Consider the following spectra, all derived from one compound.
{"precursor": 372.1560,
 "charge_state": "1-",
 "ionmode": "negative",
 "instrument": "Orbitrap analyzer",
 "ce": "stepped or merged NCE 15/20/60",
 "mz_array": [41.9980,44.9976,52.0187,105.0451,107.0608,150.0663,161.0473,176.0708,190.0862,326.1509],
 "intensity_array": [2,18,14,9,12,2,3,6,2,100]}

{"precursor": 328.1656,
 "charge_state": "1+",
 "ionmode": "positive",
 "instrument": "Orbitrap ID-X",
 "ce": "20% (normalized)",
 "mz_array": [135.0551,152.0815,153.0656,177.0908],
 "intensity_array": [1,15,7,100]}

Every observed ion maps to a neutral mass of 327.1578 from 372.1560 as [M+HCOO]-; 327.1583 from 328.1656 as [M+H]+.
Elemental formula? C18H21N3O3. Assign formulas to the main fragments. from the [M+HCOO]- precursor, 176.0708 C10H10NO2-; 107.0608 C6H7N2-; 105.0451 C6H5N2-; 52.0187 C3H2N-. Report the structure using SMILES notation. COc1cc2c(cc1OC)C(NC(=O)c1n[nH]c3c1CCC3)CC2. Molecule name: N-(5,6-dimethoxy-2,3-dihydro-1H-inden-1-yl)-1,4,5,6-tetrahydrocyclopenta[c]pyrazole-3-carboxamide.
